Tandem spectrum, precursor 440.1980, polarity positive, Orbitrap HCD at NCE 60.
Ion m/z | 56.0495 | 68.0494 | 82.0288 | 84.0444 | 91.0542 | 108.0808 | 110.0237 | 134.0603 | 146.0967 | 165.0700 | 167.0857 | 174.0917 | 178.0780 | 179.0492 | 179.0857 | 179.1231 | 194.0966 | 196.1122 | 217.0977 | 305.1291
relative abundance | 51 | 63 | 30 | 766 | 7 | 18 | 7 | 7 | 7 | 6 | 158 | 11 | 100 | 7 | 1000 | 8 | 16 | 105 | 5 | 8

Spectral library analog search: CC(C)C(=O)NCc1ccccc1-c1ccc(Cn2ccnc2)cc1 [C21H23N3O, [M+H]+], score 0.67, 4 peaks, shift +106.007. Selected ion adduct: [M+H]+. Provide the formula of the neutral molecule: C27H25N3O3. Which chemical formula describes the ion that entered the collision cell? C27H26N3O3+. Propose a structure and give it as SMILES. Cc1cccc(N2C(=O)NC(CCC(=O)N3Cc4ccccc4-c4ccccc4C3)C2=O)c1.
